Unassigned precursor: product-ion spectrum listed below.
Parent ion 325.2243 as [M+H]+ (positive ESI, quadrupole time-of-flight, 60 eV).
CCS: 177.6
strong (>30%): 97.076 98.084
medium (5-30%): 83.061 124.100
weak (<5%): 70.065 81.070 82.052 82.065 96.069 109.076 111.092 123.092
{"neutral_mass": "324.2161", "fragments": "124.100 C7H12N2+; 123.092 C7H11N2+; 98.084 C5H10N2+; 97.076 C5H9N2+; 83.061 C4H7N2+", "formula": "C16H28N4O3", "rdbe": "5", "groups": "methoxy, tertiary amine, piperazine", "smiles": "COC(CN1CCN(C)C(c2nc(C)no2)C1)C1CCOCC1"}
